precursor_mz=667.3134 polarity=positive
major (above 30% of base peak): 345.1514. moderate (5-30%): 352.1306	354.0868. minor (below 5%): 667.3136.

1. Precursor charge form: [2M+Na]+
2. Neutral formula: C13H21F3N4O2
3. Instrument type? Bruker timsTOF Pro 2
4. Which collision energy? stepped 20/40/60 eV
5. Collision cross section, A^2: 247.9
